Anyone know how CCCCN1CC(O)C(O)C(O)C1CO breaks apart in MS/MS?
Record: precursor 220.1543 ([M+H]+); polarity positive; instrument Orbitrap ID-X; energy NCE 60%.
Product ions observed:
41.0384=62 42.0336=19 44.0493=100 57.0332=31 57.0696=85 58.0648=51 60.0441=42 68.0491=59 69.0331=77 70.0647=20 80.0490=70 82.0647=77 86.0596=30 100.0752=23 110.0597=21 116.0701=18
